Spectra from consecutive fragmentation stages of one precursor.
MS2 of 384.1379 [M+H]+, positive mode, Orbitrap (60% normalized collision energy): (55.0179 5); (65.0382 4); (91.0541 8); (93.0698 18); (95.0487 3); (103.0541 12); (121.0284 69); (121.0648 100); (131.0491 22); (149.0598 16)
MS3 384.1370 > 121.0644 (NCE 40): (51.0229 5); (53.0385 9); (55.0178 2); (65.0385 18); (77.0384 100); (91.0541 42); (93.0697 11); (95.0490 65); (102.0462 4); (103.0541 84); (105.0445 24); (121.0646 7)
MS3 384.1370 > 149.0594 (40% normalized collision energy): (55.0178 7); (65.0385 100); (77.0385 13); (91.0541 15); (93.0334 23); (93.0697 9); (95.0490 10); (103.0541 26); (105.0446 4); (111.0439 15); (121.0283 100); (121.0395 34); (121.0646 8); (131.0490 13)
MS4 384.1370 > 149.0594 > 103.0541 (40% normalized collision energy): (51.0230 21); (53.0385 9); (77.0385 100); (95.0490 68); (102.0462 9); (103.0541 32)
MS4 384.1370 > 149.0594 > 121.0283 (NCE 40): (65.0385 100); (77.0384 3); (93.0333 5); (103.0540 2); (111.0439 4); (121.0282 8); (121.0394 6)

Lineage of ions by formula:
C20H22N3O3S+ -(C12H13N3O2S)-> C8H9O+
C20H22N3O3S+ -(C11H13N3OS)-> C9H9O2+ -(CH2O2)-> C8H7+
C20H22N3O3S+ -(C11H13N3OS)-> C9H9O2+ -(C2H4)-> C7H5O2+
formula: C20H21N3O3S
smiles: O=C(c1ccccc1OCC)N1CCC(c2nnc(-c3ccsc3)o2)CC1
